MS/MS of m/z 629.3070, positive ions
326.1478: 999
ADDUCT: [2M+Na]+
FORMULA: C16H21N3O3
PRECURSOR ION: C32H42N6NaO6+
FRAGMENTS: 326.1478 C16H21N3NaO3+
INSTRUMENT: Bruker timsTOF Pro 2
COLLISION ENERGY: 20/40/60 eV combined
CCS: 242.7
